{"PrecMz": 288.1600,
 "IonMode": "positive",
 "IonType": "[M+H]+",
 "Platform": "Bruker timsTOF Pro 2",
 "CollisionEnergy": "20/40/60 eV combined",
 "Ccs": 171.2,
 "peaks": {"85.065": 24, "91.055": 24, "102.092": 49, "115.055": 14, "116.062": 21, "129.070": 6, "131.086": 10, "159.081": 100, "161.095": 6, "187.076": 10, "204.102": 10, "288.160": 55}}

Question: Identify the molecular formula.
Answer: C17H21NO3
Question: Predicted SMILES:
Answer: Cc1ccc2c(CC(=O)NCC3CCCO3)coc2c1C
